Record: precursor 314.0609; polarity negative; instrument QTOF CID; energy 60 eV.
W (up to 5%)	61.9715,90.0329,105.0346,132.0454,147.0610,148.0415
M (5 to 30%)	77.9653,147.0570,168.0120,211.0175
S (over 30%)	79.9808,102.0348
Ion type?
[M-H]-
Formula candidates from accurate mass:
C9H12F3N3O6 (+1.1 ppm), C15H13N3O3S (+1.3 ppm), C9H16Cl2FN5O2 (+5.3 ppm), C16H14NO4P (+6.8 ppm); 62 CHNOPSFCl formulas within 10 ppm
Elemental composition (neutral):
C15H13N3O3S
Which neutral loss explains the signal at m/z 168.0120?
C8H6N2O
DBE:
11
Functional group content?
amide, nitrile, sulfonamide, benzene ring
Structure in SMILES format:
Cc1ccc(NC(=O)c2cccc(C#N)c2)cc1S(N)(=O)=O
